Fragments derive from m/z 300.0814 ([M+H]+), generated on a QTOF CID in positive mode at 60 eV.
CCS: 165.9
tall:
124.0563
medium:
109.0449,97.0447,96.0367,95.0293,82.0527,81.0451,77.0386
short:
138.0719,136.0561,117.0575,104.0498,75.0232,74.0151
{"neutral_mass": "299.0740", "formula": "C12H14FN3O3S", "groups": "alcohol; aniline nitrogen; sulfonamide; benzene ring; pyrazole; aryl fluoride", "smiles": "Cn1cc(S(=O)(=O)N(CCO)c2cccc(F)c2)cn1"}
